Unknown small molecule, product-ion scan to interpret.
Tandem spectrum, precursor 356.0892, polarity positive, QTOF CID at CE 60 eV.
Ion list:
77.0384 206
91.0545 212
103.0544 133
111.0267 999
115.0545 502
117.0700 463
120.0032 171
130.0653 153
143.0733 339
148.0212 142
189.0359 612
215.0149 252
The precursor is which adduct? [M+H]+
Calculated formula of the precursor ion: C18H18N3OS2+
The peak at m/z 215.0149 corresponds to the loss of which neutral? C8H13S
Top-ranked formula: C18H17N3OS2
Anyone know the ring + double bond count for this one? 12
Enter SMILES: CC(C(=O)Nc1nnc(C2(c3ccccc3)CC2)s1)c1cccs1
What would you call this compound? N-[5-(1-phenylcyclopropyl)-1,3,4-thiadiazol-2-yl]-2-(thiophen-2-yl)propanamide
